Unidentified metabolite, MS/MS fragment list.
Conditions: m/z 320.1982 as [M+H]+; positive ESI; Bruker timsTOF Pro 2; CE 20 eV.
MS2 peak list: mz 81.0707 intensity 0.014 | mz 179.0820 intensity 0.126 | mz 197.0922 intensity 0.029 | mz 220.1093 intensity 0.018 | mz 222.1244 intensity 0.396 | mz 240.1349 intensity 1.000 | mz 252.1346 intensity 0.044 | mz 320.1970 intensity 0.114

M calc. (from [M+H]+): 320.1982 - 1.0073 = 319.1909 Da
Candidates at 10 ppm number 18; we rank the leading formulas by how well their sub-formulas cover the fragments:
C15H30NO4P -1.0 ppm, 100%
C16H30ClNO3 -1.6 ppm, 100%
C10H25N9OS +2.0 ppm, 100%
C17H25N3O3 +4.2 ppm, 100%
Tie-break: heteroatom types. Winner C17H25N3O3 (+4.2 ppm, RDBE 7); runner-up C15H30NO4P needs more element kinds.
With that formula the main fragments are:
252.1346 C12H18N3O3+, loss of C5H8
240.1349 C11H18N3O3+, loss of C6H8
222.1244 C11H16N3O2+, loss of C6H10O
179.0820 C9H11N2O2+, loss of C8H15NO
Rough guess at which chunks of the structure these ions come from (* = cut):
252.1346 *COCCN(*)C(=O)c1n[nH]c2c1CC(C)OC2C
240.1349 *OCCN(*)C(=O)c1n[nH]c2c1CC(C)OC2C
222.1244 *CCN(*)C(=O)c1n[nH]c2c1CC(C)OC2C
179.0820 *C(=O)c1n[nH]c2c1CC(C)OC2C
Verdict: rac-5-[(5R,7S)-5,7-dimethyl-1H,4H,5H,7H-pyrano[3,4-c]pyrazole-3-carbonyl]-8-oxa-5-azaspiro[3.6]decane, formula C17H25N3O3, SMILES C1(C)OC(C)Cc2c(C(=O)N3CCOCCC34CCC4)n[nH]c21.
